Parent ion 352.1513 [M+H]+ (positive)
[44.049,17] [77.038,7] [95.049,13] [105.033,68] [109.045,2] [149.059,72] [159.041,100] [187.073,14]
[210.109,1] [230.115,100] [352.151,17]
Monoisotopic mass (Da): 351.1446. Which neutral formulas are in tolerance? C16H27ClFNO2S (+1.5 ppm), C19H20F3NO2 (-1.7 ppm), C15H27FNO3PS (+2.0 ppm), C10H22FN9S2 (+4.7 ppm); 33 CHNOPSFCl formulas within 5 ppm. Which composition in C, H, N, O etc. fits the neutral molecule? C19H20F3NO2. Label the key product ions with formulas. 230.115 C12H15F3N+, 187.073 C10H10F3+, 159.041 C8H6F3+, 149.059 C9H9O2+, 105.033 C7H5O+, 95.049 C6H7O+, 77.038 C6H5+, 44.049 C2H6N+. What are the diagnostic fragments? 105.033 = benzoyl, 77.038 = phenyl. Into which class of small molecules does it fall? Benzene and substituted derivatives / Benzoic acids and derivatives. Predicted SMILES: c1ccccc1C(=O)OCCNC(C)Cc1cccc(C(F)(F)F)c1. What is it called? benfluorex. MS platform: Orbitrap ID-X. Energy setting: stepped or merged NCE 20/30/60.
